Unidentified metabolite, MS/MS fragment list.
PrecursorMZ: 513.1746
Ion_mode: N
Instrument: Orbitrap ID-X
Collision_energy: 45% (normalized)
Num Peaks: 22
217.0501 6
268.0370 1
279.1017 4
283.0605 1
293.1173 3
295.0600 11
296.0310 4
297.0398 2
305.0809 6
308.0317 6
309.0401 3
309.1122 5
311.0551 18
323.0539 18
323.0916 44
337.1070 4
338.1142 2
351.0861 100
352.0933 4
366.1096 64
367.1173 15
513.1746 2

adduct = [M-H]-
neutral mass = 514.1839
precursor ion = C27H29O10-
fragments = 366.1096 C21H18O6-, 351.0861 C20H15O6-, 323.0916 C19H15O5-, 323.0539 C18H11O6-, 311.0551 C17H11O6-
formula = C27H30O10
rdbe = 13
class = Flavonoid glycosides
np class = Shikimates and Phenylpropanoids / Flavonoids / Flavonols
groups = phenol, alcohol, methoxy, glycoside, benzene ring, prenyl
smiles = COc1ccc(-c2oc3c(CC=C(C)C)c(O)cc(O)c3c(=O)c2OC2OC(C)C(O)C(O)C2O)cc1
name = Baohuoside I
main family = Berberidaceae
